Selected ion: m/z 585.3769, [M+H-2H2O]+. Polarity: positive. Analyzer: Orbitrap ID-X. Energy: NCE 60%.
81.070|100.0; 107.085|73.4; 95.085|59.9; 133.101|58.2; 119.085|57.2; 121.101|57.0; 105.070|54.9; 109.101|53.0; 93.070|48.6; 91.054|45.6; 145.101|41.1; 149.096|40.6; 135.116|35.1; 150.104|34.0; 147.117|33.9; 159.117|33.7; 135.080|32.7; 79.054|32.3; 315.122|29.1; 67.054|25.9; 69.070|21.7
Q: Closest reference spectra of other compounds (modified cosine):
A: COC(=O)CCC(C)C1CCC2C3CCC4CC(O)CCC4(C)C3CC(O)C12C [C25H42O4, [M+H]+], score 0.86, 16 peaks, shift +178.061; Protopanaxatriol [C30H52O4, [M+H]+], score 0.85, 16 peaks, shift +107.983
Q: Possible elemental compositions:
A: C37H53FN4OS (-2.7 ppm), C35H56O9 (-2.7 ppm), C39H57ClN2S (-3.8 ppm), C29H57ClF4N4OS (+4.8 ppm); 136 CHNOPSFCl formulas within 5 ppm
Q: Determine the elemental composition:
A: C35H56O9
Q: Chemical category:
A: Lipids and lipid-like molecules > Prenol lipids > Triterpenoids
Q: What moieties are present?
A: carboxylic acid, ester, alcohol, steroid-type tetracycle
Q: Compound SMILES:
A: C=C(C)C(O)CCC(C)(O)C1(O)CCC2(C)C1C(OC(C)=O)CC1C3(C)CCC(OC(=O)CC(=O)O)C(C)(C)C3CCC12C
Q: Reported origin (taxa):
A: Betula pendula
